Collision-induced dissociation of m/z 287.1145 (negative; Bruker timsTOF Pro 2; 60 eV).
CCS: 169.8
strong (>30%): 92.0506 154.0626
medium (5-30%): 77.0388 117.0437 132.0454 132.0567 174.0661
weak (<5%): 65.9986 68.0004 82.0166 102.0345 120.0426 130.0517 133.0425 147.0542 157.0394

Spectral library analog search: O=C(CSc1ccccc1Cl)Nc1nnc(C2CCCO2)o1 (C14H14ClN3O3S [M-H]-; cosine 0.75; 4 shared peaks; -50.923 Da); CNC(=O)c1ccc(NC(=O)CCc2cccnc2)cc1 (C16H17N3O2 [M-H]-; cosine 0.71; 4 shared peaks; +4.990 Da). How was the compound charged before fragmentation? [M-H]-. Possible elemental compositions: C10H20F3N2O2P (+1.1 ppm), C14H16N4O3 (-1.6 ppm), C13H24Cl2F2 (-1.9 ppm), C8H17N8O2P (+2.0 ppm); 28 CHNOPSFCl formulas within 10 ppm. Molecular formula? C14H16N4O3. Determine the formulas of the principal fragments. 174.0661 C9H8N3O-; 154.0626 C6H8N3O2-; 132.0567 C7H6N3-; 132.0454 C8H6NO-; 92.0506 C6H6N-. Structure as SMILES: O=C(Cc1noc(C2CNCCO2)n1)Nc1ccccc1.
